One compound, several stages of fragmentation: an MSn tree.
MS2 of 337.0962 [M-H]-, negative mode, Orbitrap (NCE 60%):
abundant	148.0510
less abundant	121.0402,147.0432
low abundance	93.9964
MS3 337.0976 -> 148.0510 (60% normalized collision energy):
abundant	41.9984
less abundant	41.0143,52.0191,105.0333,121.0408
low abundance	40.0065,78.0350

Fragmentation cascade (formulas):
C14H17N4O4S- -(C7H11NO3S)-> C7H6N3O-
formula	C14H18N4O4S
smiles	Cc1ccc(-c2noc(C3CCN(S(C)(=O)=O)CC3)n2)c(=O)[nH]1
